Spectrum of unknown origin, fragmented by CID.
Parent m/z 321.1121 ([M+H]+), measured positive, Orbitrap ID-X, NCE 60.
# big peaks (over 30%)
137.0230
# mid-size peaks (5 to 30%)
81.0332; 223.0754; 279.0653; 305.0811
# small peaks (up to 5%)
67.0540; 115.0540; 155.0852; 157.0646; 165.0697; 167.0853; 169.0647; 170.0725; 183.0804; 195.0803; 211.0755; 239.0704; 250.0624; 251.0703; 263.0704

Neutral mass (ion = [M+H]+): 321.1121 - 1.0073 = 320.1048 Da.
34 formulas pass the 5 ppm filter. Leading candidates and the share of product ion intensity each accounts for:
C20H16O4 -0.1 ppm, 100%
C11H18FN4O4P -0.5 ppm, 97%
C10H14F2N6O4 +1.1 ppm, 100%
Tied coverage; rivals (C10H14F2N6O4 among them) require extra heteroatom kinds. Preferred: C20H16O4, -0.1 ppm, RDBE 13.
The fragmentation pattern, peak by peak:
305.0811 C19H13O4+, loss of CH4
279.0653 C17H11O4+, loss of C3H6
251.0703 C16H11O3+, loss of C4H6O
239.0704 C15H11O3+, loss of C5H6O
195.0803 C14H11O+, loss of C6H6O3
115.0540 C9H7+, loss of C11H10O4
81.0332 C5H5O+, loss of C15H12O3
What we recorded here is Corylin, with formula C20H16O4 and SMILES CC1(C)C=Cc2cc(-c3coc4cc(O)ccc4c3=O)ccc2O1.
Natural-product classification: Shikimates and Phenylpropanoids > Isoflavonoids > Isoflavones
